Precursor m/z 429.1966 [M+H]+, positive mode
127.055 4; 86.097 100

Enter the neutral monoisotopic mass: 428.1882. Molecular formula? C22H28N4O3S. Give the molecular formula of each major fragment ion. 127.055 C10H7+; 86.097 C5H12N+. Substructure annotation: tertiary amine, sulfonamide, benzene ring. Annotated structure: CCN(CC)Cc1nc(C2(NS(=O)(=O)c3cccc4ccccc34)CCCC2)no1. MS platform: Bruker timsTOF Pro 2. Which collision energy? 60 eV. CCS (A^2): 199.2.
